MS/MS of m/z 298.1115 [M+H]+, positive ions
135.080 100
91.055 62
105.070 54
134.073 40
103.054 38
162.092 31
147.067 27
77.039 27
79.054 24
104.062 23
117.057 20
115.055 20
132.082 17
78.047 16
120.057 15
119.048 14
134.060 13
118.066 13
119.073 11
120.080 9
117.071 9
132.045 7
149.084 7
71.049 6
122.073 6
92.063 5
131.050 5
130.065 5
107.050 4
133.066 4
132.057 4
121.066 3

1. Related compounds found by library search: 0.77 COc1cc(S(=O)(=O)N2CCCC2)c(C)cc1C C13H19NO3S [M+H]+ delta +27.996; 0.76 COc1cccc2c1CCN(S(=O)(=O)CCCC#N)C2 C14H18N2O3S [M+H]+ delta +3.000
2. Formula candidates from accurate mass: C11H20FNO5S (-1.3 ppm), C7H16F5N5S (-1.5 ppm), C14H19NO4S (+2.5 ppm), C9H20ClN5O2S (+5.4 ppm), C10H19NO9 (-5.9 ppm); 30 CHNOPSFCl formulas within 10 ppm
3. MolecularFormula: C14H19NO4S
4. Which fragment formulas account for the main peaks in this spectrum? 135.080 C9H11O+, 105.070 C8H9+, 91.055 C7H7+
5. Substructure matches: methoxy; sulfonamide; benzene ring
6. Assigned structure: S(=O)(=O)(C1CCOC1)N1CCc2ccc(OC)cc2C1
7. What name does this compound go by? 7-methoxy-2-(oxolane-3-sulfonyl)-1,2,3,4-tetrahydroisoquinoline
8. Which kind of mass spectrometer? Bruker timsTOF Pro 2
9. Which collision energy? 60 eV
10. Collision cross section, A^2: 163.4
